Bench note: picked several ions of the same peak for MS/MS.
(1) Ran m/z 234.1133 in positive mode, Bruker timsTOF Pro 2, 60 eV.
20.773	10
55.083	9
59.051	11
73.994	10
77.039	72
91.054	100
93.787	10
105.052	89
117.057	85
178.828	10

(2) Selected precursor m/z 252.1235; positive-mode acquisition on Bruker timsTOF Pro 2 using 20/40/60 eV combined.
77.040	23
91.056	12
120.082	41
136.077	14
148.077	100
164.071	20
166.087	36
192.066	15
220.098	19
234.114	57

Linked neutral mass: 251.1166 from 234.1133 as [M+H-H2O]+; 251.1162 from 252.1235 as [M+H]+
formula: C13H17NO4
fragments: from the [M+H]+ precursor, 234.114 C13H16NO3+, 166.087 C9H12NO2+, 148.077 C9H10NO+, 120.082 C8H10N+, 77.040 C6H5+
smiles: COCCC(=O)Nc1cc(C(=O)O)c(C)cc1C
